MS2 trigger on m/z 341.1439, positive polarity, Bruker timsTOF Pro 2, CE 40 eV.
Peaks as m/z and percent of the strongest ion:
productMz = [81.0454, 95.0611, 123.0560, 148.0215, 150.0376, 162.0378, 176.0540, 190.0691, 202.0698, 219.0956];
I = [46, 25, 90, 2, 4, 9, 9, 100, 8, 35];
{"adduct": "[M+H]+", "formula": "C18H20N4OS", "smiles": "c1(CCC(=O)N2CCCC(c3nc4ccccc4s3)C2)c[nH]cn1"}
